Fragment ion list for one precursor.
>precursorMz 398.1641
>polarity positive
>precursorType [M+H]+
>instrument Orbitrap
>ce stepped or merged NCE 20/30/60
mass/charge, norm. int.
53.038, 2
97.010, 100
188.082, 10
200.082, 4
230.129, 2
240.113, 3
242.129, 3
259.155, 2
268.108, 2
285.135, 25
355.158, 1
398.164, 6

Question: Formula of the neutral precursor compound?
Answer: C20H23N5O2S
Question: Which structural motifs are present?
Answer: urea; benzene ring; piperidine; thiophene
Question: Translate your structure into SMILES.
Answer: Cn1nc(C2CCCN(C(=O)NCc3cccs3)C2)n(-c2ccccc2)c1=O
